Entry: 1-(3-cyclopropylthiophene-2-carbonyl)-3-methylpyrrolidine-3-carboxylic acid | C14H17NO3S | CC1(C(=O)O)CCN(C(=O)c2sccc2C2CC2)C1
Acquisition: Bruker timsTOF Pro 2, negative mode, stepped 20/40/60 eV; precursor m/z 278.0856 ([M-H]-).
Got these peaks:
strong (>30%): 123.0275 [C7H7S-] 278.0856 [C14H16NO3S-]
medium (5-30%): 122.0197 [C7H6S-] 234.0958 [C13H16NOS-]
